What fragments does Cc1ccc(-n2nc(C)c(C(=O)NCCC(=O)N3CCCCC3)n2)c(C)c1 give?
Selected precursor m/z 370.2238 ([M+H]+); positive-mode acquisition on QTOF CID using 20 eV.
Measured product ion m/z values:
> 30 %: 86.097 [C5H12N+] 285.135 [C15H17N4O2+] 370.224 [C20H28N5O2+]
5–30 %: 140.107 [C8H14NO+] 214.098 [C12H12N3O+] 243.125 [C13H15N4O+]
CCS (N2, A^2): 202.8
